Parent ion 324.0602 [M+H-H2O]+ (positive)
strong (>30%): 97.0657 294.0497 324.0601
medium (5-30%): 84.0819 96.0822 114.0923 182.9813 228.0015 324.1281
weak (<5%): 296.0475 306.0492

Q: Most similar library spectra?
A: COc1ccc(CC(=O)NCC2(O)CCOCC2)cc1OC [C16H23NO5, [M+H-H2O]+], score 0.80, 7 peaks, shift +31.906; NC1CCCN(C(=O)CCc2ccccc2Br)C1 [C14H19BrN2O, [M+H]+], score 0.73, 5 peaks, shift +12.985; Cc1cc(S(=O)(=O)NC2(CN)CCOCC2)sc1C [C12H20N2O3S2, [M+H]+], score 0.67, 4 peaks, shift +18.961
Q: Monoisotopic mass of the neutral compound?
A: 341.0627
Q: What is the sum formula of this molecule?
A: C15H20BrNO3
Q: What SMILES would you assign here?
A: c1(Br)ccc(CCC(=O)NCC2(O)CCOCC2)cc1
Q: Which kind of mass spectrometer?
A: Bruker timsTOF Pro 2
Q: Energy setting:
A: 20 eV
Q: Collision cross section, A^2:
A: 168.4
